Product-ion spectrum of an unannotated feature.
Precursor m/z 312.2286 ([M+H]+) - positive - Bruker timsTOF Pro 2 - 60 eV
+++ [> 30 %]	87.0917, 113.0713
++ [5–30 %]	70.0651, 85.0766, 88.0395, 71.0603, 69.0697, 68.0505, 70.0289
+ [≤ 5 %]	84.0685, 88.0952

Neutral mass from [M+H]+: 312.2286 - 1.0073 = 311.2213 Da.
Exam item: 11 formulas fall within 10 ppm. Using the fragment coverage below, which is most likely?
C9H29N9OS -0.8 ppm, 81%
C16H29N3O3 +1.4 ppm, 98%
C14H26FN7 -6.6 ppm, 90%
m/z 88.0395: C3H6NO2+ (C16H29N3O3); unassigned (C14H26FN7).
Looks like C16H29N3O3 is the answer: fragments fit, +1.4 ppm, RDBE 4.
Identify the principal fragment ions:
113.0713 C5H9N2O+, loss of C11H21NO2
88.0395 C3H6NO2+, loss of C13H24N2O
87.0917 C4H11N2+, loss of C12H19NO3
85.0766 C4H9N2+, loss of C12H21NO3
70.0651 C4H8N+, loss of C12H22N2O3
Thus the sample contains ethyl 4-[(2,4-dimethylcyclohexyl)carbamoyl]piperazine-1-carboxylate (C16H29N3O3), drawn as CC1CCC(NC(=O)N2CCN(C(=O)OCC)CC2)C(C)C1.
